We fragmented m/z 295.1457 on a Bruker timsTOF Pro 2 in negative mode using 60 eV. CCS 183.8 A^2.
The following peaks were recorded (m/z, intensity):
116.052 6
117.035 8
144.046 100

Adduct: [M-H]-
Candidate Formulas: C9H22FN6O2P (+1.3 ppm), C18H20N2O2 (+1.7 ppm), C10H24N4O4S (+3.9 ppm), C8H21FN8OS (-4.5 ppm), C11H25N2O5P (+9.7 ppm); 25 CHNOPSFCl formulas within 10 ppm
Formula: C18H20N2O2
Fragments: 144.046 C9H6NO-, 116.052 C8H6N-
Smiles: O=C(NCC1(C2CC2)CCC1)c1c[nH]c(=O)c2ccccc12
